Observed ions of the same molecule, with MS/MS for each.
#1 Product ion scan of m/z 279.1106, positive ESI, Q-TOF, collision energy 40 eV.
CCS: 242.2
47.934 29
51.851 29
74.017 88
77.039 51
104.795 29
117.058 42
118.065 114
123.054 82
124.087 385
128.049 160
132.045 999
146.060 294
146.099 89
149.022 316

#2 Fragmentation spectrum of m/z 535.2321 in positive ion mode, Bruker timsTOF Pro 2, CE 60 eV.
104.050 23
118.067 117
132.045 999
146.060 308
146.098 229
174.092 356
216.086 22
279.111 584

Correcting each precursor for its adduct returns 256.1214 from 279.1106 as [M+Na]+; 256.1214 from 535.2321 as [2M+Na]+.
Q: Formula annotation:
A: C15H16N2O2
Q: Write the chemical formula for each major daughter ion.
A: from the [2M+Na]+ precursor, 279.111 C15H16N2NaO2+, 174.092 C11H12NO+, 146.098 C10H12N+, 146.060 C9H8NO+, 132.045 C8H6NO+
Q: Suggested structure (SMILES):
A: Cc1cc(C(=O)N2c3ccccc3CCC2C)no1
Q: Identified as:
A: 2-methyl-1-(5-methyl-1,2-oxazole-3-carbonyl)-1,2,3,4-tetrahydroquinoline
